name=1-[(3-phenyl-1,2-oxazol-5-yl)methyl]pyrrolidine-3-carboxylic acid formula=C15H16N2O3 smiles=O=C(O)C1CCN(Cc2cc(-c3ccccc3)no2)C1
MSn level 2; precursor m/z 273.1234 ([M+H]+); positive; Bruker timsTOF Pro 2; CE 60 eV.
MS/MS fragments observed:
  peak_mz         I
===================
   70.065        42
   77.039       477
   80.050        55
   82.066       203
   83.049       104
   84.080        37
  102.047        39
  103.055       100
  104.050       286
  105.033        55
  106.065        29
  110.060       167
  128.071      1000
  130.067        94
